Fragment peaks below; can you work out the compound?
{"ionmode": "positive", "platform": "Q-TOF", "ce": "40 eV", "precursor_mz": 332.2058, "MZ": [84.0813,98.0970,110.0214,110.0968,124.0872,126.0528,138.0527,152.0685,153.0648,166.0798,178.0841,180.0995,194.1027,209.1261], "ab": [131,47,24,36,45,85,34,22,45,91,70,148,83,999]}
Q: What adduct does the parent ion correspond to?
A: [M+H]+
Q: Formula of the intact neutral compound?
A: C15H24F3N5
Q: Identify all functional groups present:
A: tertiary amine, piperazine, trifluoromethyl
Q: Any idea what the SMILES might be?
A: Cn1c(CN2CCN(CC(F)(F)F)CC2(C)C)nnc1C1CC1
Q: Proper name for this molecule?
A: 1-[(5-cyclopropyl-4-methyl-4H-1,2,4-triazol-3-yl)methyl]-2,2-dimethyl-4-(2,2,2-trifluoroethyl)piperazine
